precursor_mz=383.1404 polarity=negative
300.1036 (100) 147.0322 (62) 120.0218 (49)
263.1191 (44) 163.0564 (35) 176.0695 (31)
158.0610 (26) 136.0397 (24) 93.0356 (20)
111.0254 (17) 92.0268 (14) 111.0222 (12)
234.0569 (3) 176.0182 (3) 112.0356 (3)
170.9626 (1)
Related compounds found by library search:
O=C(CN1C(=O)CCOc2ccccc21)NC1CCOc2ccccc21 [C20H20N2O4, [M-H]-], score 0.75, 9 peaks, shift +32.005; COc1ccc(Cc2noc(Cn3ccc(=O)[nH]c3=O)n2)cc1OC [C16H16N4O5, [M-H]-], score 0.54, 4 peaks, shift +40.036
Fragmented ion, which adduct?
[M-H]-
MONOISOTOPIC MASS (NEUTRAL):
384.1485
Formula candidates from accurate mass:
C17H20N8OS (-1.0 ppm), C14H18F2N8O3 (+1.8 ppm), C21H21FN2O4 (-2.2 ppm), C14H18F6N6 (-5.3 ppm), C13H26Cl2N6O3 (+8.7 ppm); 115 CHNOPSFCl formulas within 10 ppm
Which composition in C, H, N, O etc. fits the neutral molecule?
C21H21FN2O4
Looking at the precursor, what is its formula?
C21H20FN2O4-
List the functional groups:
amide, lactam, benzene ring, aryl fluoride
SMILES:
O=C(CN1C(=O)CCOc2ccccc21)NC1CCCOc2ccc(F)cc21
Proper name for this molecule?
N-(7-fluoro-2,3,4,5-tetrahydro-1-benzoxepin-5-yl)-2-(4-oxo-2,3,4,5-tetrahydro-1,5-benzoxazepin-5-yl)acetamide
MS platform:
Bruker timsTOF Pro 2
Energy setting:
40 eV
Collision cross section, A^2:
202.3
